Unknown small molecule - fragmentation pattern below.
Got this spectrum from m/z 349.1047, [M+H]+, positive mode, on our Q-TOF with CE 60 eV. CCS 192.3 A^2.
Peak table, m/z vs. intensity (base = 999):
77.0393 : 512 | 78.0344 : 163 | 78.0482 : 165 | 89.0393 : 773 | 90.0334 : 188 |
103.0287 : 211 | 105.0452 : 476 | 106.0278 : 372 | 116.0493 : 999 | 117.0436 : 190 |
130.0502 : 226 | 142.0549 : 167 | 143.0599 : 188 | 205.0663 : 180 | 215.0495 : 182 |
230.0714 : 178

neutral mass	348.0971
precursor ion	C17H13N6O3+
fragments	142.0549 C9H6N2+, 103.0287 C6H3N2+, 78.0482 C6H6+, 77.0393 C6H5+
diagnostic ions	77.0393 = phenyl
formula	C17H12N6O3
rdbe	15
groups	carboxylic acid, amide, benzene ring, pyrazole
smiles	O=C(O)c1cc(C(=O)Nc2ccc3[nH]nnc3c2)n(-c2ccccc2)n1
